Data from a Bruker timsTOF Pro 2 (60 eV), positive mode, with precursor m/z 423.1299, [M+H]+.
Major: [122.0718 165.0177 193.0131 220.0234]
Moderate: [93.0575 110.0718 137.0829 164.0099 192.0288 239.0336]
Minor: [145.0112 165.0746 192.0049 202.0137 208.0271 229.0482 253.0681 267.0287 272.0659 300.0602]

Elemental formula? C22H19FN4O2S. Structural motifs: amide; benzene ring; thiophene; aryl fluoride. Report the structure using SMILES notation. c1ccc(OCc2c(C(=O)NCc3nnc4n3CCC4)sc3cccc(F)c23)cc1.
